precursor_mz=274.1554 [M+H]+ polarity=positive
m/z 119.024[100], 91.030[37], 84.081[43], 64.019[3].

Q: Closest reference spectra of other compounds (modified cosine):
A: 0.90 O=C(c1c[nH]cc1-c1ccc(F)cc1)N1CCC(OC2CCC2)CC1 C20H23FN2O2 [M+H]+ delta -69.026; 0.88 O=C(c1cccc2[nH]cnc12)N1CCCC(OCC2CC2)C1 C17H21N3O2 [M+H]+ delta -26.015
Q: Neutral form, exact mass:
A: 273.1477
Q: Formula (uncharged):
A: C15H19N3O2
Q: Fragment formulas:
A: 119.024 C6H3N2O+; 91.030 C5H3N2+; 84.081 C5H10N+
Q: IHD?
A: 8
Q: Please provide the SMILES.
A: N#Cc1cc(C(=O)N2CCCC(OCC3CC3)C2)c[nH]1
Q: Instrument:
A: Bruker timsTOF Pro 2
Q: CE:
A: 60 eV
Q: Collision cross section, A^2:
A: 168.1
